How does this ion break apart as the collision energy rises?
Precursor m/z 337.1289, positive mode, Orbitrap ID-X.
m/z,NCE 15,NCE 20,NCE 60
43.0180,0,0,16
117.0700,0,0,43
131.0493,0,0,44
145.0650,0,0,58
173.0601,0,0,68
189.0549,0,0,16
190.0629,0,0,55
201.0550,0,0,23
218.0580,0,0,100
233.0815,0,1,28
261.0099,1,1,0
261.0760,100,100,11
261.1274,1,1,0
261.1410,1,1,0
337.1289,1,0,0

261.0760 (C14H13O5+) dominates at low energy and 218.0580 (C12H10O4+) at high energy.
Ionized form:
[M+H]+
Molecular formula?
C17H20O7
Write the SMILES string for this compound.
C(COCCc1c(C)c2cc(OC)c(O)c(C=O)c2oc1=O)OC
